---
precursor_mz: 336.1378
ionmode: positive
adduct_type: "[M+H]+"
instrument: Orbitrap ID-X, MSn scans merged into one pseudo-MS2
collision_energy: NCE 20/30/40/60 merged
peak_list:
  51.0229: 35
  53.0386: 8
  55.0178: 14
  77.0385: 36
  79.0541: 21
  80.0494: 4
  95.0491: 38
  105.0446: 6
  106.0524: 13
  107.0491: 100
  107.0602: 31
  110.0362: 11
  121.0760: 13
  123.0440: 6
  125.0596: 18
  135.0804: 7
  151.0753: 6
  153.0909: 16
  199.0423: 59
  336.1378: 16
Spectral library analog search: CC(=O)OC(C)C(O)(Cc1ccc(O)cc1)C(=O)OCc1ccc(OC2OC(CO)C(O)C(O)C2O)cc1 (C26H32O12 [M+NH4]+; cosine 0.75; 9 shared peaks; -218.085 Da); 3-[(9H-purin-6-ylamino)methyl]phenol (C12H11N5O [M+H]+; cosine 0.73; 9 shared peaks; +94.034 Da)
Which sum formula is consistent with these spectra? C16H21N3O3S
Structurally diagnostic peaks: 77.0385 = phenyl
SMILES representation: c1(OCC)ccc(S(=O)(=O)N2CCCC2c2ncc[nH]2)c(C)c1
